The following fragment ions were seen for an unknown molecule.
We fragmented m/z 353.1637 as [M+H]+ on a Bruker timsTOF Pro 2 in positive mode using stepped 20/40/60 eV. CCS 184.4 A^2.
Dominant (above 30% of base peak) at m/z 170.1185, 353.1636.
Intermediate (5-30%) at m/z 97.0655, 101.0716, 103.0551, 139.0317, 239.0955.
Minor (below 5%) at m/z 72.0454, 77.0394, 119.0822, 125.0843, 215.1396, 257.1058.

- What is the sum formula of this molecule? C18H25ClN2O3
- Present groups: amide; tertiary amine; benzene ring; morpholine; aryl chloride
- Propose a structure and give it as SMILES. CC(NC(=O)CN1CCOC2(CCOCC2)C1)c1ccccc1Cl
- Which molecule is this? N-[1-(2-chlorophenyl)ethyl]-2-{1,9-dioxa-4-azaspiro[5.5]undecan-4-yl}acetamide
